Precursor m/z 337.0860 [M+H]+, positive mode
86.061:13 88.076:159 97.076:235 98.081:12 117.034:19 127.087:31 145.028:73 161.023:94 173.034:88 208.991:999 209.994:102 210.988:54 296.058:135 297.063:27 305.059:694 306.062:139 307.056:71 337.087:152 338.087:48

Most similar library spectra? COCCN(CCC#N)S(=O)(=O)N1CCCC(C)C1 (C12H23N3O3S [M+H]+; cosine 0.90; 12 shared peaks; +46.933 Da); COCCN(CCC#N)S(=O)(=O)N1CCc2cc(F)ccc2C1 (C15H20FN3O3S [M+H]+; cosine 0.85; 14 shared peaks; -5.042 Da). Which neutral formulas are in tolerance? C23H12O3 (+0.2 ppm), C15H16N2O5S (+2.2 ppm), C16H9FN6O2 (+4.8 ppm), C15H17ClN4OS (-7.2 ppm), C20H16O3S (-9.8 ppm); 103 CHNOPSFCl formulas within 10 ppm. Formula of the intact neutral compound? C15H16N2O5S. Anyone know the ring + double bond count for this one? 9. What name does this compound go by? N-(2-cyanoethyl)-N-(2-methoxyethyl)-2-oxo-2H-chromene-6-sulfonamide. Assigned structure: C(CN(CCC#N)S(=O)(=O)c1ccc2oc(=O)ccc2c1)OC. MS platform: Bruker timsTOF Pro 2. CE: 20 eV. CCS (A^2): 173.8.
